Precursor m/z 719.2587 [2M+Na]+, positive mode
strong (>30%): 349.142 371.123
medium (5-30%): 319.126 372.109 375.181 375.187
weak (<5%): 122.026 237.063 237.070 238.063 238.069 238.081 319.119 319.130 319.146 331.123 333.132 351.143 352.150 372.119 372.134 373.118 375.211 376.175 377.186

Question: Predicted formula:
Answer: C18H16N6O2
Question: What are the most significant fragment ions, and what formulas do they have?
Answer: 371.123 C18H16N6NaO2+, 319.130 C17H15N6O+
Question: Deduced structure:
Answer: n1c(-c2ccco2)cc(C(=O)NCc2nncn2C)n1-c1ccccc1
Question: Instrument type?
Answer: Bruker timsTOF Pro 2
Question: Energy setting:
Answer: 40 eV
Question: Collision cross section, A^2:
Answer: 260.9
